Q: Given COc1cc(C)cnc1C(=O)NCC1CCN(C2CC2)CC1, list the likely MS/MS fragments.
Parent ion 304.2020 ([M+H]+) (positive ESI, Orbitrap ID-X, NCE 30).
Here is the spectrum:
m/z 304.2020=18.1; 286.1915=2.3; 161.0709=18.4; 150.0550=2.1; 144.1382=5.4; 138.1276=100.0; 112.1118=2.3
